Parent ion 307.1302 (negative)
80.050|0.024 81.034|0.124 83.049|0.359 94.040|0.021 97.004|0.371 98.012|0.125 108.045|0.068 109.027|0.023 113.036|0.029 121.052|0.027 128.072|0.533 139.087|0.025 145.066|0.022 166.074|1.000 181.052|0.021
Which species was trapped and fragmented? [M-H]-
Proposed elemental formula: C15H20N2O5
Identify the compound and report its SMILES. Cc1ccoc1C(=O)N(C)CC(=O)N1CCCC(C(=O)O)C1
Identity: 1-{2-[N-methyl-1-(3-methylfuran-2-yl)formamido]acetyl}piperidine-3-carboxylic acid
MS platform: Bruker timsTOF Pro 2
CE: 60 eV
Collision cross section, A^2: 193.4
